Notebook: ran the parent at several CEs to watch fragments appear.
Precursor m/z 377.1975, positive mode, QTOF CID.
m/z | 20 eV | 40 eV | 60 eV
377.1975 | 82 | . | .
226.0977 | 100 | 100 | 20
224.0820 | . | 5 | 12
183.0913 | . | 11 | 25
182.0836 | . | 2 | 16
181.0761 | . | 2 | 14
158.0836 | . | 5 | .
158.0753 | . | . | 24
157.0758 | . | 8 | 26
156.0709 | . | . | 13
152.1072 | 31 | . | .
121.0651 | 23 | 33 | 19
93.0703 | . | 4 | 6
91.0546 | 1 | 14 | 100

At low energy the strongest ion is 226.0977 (C13H12N3O+), but at high energy 91.0546 (C7H7+) outgrows it.
What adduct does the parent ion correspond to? [M+H]+. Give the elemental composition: C22H24N4O2. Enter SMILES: COc1ccccc1CN(C)C(=O)Nc1c2c(nn1-c1ccccc1)CCC2.
